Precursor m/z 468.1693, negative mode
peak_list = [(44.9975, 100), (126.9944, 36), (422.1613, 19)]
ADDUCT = [M+HCOO]-
NEUTRAL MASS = 423.1714
CANDIDATE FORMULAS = C24H26ClN3O2 (-0.6 ppm), C19H23F2N5O4 (-1.7 ppm), C25H21N5O2 (+3.7 ppm); 72 CHNOPSFCl formulas within 5 ppm
FORMULA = C24H26ClN3O2
GROUPS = amide, tertiary amine, benzene ring, aryl chloride
SMILES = n1(C)cccc1C(CNC(=O)COc1ccc(Cl)cc1)N1CCc2ccccc2C1
INSTRUMENT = Orbitrap ID-X
COLLISION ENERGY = stepped or merged NCE 15/20/60
